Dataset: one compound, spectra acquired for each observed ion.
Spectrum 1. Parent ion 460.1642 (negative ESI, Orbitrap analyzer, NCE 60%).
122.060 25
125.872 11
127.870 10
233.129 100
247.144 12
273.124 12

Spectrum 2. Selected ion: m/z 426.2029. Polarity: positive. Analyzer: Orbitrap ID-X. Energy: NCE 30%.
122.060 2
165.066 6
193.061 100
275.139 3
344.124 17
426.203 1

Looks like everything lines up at 425.1948 from 460.1642 as [M+Cl]-, 425.1956 from 426.2029 as [M+H]+ neutral.
{"formula": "C23H27N3O5", "fragments": "from the [M+H]+ precursor, 344.124 C17H18N3O5+; 275.139 C15H19N2O3+; 193.061 C9H9N2O3+; 165.066 C8H9N2O2+", "smiles": "O=C(Cn1c2c(c(=O)n(C3CCCCC3)c1=O)CCC2)Nc1ccc2c(c1)OCCO2"}
